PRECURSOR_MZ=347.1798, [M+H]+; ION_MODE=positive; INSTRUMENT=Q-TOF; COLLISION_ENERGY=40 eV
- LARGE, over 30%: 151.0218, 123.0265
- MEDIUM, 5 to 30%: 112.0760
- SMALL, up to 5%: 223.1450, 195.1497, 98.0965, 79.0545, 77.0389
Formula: C19H26N2O2S
Fragments: 151.0218 C8H7OS+; 123.0265 C7H7S+; 112.0760 C6H10NO+
Groups: amide; piperidine; thiophene
Smiles: O=C(c1sccc1C1CC1)N1CCC(C(=O)N2CCCCC2)CC1
